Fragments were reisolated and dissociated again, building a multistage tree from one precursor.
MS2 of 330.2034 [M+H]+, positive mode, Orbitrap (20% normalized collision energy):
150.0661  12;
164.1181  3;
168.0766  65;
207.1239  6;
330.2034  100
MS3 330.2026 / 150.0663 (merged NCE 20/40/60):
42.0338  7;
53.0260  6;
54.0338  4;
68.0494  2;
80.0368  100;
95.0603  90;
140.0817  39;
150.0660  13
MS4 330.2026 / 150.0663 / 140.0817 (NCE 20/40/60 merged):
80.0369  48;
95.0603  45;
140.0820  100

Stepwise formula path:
C16H24N7O+, minus C9H16N4 gives C7H8N3O+
{"formula": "C16H23N7O", "smiles": "CCn1cnnc1C1CCCN(C(=O)c2cnc(N(C)C)cn2)C1"}
